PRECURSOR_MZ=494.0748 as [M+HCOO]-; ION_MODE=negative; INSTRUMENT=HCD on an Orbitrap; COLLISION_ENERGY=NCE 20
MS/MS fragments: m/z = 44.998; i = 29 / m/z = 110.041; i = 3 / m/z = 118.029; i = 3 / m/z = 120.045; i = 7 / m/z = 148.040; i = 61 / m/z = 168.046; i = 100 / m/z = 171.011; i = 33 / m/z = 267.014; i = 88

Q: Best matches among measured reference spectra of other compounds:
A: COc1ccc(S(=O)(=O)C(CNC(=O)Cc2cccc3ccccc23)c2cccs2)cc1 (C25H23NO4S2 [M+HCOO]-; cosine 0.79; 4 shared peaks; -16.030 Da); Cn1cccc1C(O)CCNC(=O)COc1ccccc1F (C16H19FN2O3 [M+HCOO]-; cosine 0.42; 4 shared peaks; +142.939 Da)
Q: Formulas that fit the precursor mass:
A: C21H20FNO5S2 (-0.2 ppm), C13H14ClF2N9O5 (-1.9 ppm), C12H20F5NO9S (-2.9 ppm), C11H22Cl2FN9OS2 (+3.6 ppm), C24H11F4N3O2 (-4.8 ppm); 167 CHNOPSFCl formulas within 5 ppm
Q: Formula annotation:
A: C21H20FNO5S2
Q: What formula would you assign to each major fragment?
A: 267.014 C12H11O3S2-, 171.011 C7H7O3S-, 120.045 C7H6NO-
Q: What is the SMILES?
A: COc1ccc(S(=O)(=O)C(CNC(=O)COc2ccccc2F)c2cccs2)cc1
